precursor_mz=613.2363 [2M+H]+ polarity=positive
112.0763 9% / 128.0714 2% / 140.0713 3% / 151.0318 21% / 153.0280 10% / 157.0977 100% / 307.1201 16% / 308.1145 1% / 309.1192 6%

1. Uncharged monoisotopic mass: 306.1135
2. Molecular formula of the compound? C16H19ClN2O2
3. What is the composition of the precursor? C32H39Cl2N4O4+
4. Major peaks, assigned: 307.1201 C16H20ClN2O2+, 157.0977 C7H13N2O2+, 151.0318 C9H8Cl+
5. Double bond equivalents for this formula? 8
6. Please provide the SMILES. CC1(C(=O)NC2CCc3c(Cl)cccc32)CCC(=O)NC1
7. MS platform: Bruker timsTOF Pro 2
8. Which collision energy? 40 eV
9. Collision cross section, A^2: 239.1
